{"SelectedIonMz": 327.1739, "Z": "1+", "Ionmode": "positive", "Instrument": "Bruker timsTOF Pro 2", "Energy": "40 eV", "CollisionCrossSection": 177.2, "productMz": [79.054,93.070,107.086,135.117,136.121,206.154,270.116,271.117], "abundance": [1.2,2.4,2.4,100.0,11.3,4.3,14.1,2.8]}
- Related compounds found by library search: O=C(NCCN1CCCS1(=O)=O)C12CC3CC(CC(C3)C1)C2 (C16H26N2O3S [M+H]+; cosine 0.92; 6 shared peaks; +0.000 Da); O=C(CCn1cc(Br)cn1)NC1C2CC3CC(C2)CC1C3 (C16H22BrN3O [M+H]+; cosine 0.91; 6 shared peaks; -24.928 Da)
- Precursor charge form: [M+H]+
- Neutral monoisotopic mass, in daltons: 326.1664
- Which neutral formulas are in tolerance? C16H26N2O3S (+0.6 ppm), C16H23F5O (-0.9 ppm), C9H23FN8O2S (+5.4 ppm), C14H23FN6S (-7.0 ppm), C16H26F4S (-7.7 ppm); 37 CHNOPSFCl formulas within 10 ppm
- Formula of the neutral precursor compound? C16H26N2O3S
- Parent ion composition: C16H27N2O3S+
- Fragment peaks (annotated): 270.116 C13H20NO3S+; 206.154 C13H20NO+; 135.117 C10H15+
- SMILES: C1C2CC3CC1CC(C(=O)NCCS(=O)(=O)NC1CC1)(C2)C3
- Title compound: N-[2-(cyclopropylsulfamoyl)ethyl]adamantane-1-carboxamide
